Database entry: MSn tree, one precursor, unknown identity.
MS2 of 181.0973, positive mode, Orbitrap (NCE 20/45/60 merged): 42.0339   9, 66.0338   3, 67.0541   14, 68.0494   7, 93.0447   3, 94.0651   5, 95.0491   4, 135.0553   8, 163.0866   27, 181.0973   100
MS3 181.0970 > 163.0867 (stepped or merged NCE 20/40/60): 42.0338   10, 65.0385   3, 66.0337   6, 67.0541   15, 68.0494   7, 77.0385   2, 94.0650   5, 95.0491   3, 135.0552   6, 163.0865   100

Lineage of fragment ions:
C9H13N2O2+ -(H2O)-> C9H11N2O+
Ion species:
[M+H]+
Predicted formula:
C9H12N2O2
Candidate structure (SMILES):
Cn1nc(C(=O)O)c2c1CCCC2
Name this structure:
1-METHYL-4,5,6,7-TETRAHYDRO-1H-INDAZOLE-3-CARBOXYLIC ACID
